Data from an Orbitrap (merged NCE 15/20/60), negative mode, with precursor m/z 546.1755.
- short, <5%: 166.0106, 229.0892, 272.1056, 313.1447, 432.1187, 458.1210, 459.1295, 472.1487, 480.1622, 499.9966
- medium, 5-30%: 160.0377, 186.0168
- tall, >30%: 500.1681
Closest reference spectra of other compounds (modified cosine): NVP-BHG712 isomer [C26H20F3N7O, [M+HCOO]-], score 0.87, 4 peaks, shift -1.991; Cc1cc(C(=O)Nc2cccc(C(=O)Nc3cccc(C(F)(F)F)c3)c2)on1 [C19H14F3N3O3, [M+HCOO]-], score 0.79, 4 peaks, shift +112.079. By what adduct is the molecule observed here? [M+HCOO]-. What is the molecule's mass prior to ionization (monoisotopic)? 501.1776. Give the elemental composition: C28H22F3N5O. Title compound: FGFR1/DDR2 inhibitor 1. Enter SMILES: Cc1ccc(C(=O)Nc2cccc(C(F)(F)F)c2)cc1-c1ccc2c(-c3cnn(C4CC4)c3)n[nH]c2c1.
